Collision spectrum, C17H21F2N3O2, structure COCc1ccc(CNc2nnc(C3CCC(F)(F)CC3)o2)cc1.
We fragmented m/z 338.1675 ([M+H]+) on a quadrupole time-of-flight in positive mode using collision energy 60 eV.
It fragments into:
#m/z	rel. int.	Annotation
135.081	18	C9H11O+
119.049	61	C8H7O+
115.055	2	C9H7+
107.086	2	C8H11+
105.070	49	C8H9+
103.055	33	C8H7+
91.055	100	C7H7+
79.055	19	C6H7+
77.039	23	C6H5+
